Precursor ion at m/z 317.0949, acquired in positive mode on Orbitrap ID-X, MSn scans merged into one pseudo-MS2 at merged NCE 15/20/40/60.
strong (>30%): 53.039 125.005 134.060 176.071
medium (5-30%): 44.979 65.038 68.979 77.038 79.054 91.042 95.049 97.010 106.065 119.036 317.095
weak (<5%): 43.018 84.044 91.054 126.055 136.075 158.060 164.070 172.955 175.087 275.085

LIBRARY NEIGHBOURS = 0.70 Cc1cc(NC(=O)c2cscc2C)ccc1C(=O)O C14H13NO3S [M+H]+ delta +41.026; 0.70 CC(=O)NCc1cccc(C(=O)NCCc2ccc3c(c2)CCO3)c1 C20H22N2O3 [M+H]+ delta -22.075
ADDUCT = [M+H]+
CANDIDATE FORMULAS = C16H16N2O3S (-1.7 ppm), C10H15F3N2O6 (-1.9 ppm), C9H16N8OS2 (-3.9 ppm), C12H19ClF2O5 (-4.1 ppm), C9H22ClN4O2PS (-4.2 ppm); 34 CHNOPSFCl formulas within 5 ppm
FORMULA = C16H16N2O3S
FRAGMENTS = 176.071 C10H10NO2+, 134.060 C8H8NO+, 125.005 C6H5OS+
GROUPS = amide; furan; thiophene
SMILES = Cc1csc(C(=O)NCc2ccc(-c3c(C)noc3C)o2)c1
